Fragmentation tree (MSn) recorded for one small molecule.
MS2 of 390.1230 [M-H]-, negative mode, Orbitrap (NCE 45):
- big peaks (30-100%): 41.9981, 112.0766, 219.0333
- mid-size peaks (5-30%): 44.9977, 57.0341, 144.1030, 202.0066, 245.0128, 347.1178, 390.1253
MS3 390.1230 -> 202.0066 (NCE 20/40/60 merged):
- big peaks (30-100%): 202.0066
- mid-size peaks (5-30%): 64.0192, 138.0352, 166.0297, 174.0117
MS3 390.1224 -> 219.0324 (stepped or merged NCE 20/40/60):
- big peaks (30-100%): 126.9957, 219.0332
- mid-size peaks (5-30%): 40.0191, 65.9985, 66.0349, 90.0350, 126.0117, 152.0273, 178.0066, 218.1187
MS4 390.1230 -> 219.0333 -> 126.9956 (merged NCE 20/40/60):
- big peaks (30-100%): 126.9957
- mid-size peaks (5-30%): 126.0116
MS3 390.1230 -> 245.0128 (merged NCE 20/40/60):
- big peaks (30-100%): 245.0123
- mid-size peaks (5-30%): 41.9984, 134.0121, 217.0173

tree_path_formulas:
C19H21ClN3O4- -(C8H16N2O3)-> C11H5ClNO-
C19H21ClN3O4- -(C8H13NO3)-> C11H8ClN2O- -(C5H4N2)-> C6H4ClO-
C19H21ClN3O4- -(C7H15NO2)-> C12H6ClN2O2-
1. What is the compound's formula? C19H22ClN3O4
2. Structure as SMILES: COCC1(O)CCN(C(=O)Nc2ccnc(Oc3ccccc3Cl)c2)CC1
